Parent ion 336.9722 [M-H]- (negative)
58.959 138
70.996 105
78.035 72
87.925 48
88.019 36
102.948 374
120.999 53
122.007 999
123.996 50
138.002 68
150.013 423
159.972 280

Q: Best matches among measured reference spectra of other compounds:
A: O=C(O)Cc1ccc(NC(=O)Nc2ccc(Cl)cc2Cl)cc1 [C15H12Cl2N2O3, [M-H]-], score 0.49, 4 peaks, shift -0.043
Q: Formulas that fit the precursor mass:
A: C13H8Cl2N4OS (-0.3 ppm), C11H10Cl2FN2O3P (+1.4 ppm), C11H4ClFN6O2S (+1.7 ppm), C10H4FN6O3PS (+2.2 ppm), C10H9Cl2FN4O2S (-3.7 ppm); 58 CHNOPSFCl formulas within 5 ppm
Q: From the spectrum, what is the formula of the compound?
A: C13H8Cl2N4OS
Q: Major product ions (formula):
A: 159.972 C6H4Cl2N-, 150.013 C6H4N3S-, 123.996 C6H3ClN-, 88.019 C6H2N-
Q: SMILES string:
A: O=C(Nc1ccc(Cl)c(Cl)c1)Nc1ccc2nnsc2c1
Q: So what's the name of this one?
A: BTdCPU
Q: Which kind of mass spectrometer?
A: Orbitrap ID-X
Q: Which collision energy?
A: NCE 60%
